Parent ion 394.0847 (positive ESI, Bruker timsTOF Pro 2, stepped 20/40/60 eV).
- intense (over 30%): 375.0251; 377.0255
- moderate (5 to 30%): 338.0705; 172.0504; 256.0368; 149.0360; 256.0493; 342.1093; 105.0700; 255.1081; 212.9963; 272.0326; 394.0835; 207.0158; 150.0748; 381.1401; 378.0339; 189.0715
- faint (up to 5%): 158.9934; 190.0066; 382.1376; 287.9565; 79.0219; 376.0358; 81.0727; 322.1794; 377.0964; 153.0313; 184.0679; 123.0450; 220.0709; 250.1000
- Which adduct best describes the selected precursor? [M+H]+
- Formulas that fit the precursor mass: C15H15F4N3O3S (+1.0 ppm), C13H20F4NO4PS (-3.2 ppm), C28H11NO2 (-4.0 ppm); 178 CHNOPSFCl formulas within 10 ppm
- Which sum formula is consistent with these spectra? C15H15F4N3O3S
- For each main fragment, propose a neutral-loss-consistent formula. 105.0700 C8H9+
- Deduced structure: Cn1cc(S(=O)(=O)N2CCOCC2c2cccc(F)c2)c(C(F)(F)F)n1
